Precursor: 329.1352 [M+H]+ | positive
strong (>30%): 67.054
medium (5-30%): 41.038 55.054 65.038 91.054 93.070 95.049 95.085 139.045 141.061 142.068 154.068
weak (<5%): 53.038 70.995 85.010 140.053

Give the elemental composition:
C15H24N2O2S2
Product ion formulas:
154.068 C8H12NS+; 142.068 C7H12NS+; 139.045 C7H9NS+; 95.085 C7H11+; 93.070 C7H9+; 67.054 C5H7+; 65.038 C5H5+; 55.054 C4H7+
Anyone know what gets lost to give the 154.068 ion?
C7H13NO2S
Substructures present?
sulfonamide, thiazole
Proper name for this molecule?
N-{2-[2-(propan-2-yl)-1,3-thiazol-4-yl]ethyl}-1-{spiro[2.3]hexan-5-yl}methanesulfonamide
Structural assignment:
CC(C)c1nc(CCNS(=O)(=O)CC2CC3(CC3)C2)cs1
Instrument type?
Orbitrap ID-X
Energy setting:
60% (normalized)
